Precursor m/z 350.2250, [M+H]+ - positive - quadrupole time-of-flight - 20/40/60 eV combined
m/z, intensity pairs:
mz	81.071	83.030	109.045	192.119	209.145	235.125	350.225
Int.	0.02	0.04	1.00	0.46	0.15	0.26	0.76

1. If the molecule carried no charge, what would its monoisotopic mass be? 349.2166
2. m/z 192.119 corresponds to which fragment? C12H15FN+
3. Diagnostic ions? 109.045 = fluorobenzyl
4. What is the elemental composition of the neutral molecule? C19H28FN3O2
5. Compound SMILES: O=C(NC1CCC(O)CC1)NC1CCN(Cc2ccccc2F)CC1
